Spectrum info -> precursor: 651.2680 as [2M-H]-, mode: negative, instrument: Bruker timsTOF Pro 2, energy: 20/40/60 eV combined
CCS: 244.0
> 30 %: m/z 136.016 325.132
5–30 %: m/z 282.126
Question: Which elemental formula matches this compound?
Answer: C17H18N4O3
Question: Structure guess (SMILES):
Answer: CC(C)c1ccc(C(=O)NCCn2cc(C#N)c(=O)[nH]c2=O)cc1
